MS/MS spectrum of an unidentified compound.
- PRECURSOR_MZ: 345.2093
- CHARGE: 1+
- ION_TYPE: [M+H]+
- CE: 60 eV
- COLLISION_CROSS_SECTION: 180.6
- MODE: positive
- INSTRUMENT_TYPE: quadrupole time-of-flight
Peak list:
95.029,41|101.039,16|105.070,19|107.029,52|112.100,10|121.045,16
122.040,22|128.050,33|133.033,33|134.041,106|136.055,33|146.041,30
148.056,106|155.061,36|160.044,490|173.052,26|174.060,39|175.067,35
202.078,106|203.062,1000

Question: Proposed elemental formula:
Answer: C19H25FN4O
Question: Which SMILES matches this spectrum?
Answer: CCC1CN(C)CCCN1C(=O)c1cc(C)n(-c2cccc(F)c2)n1
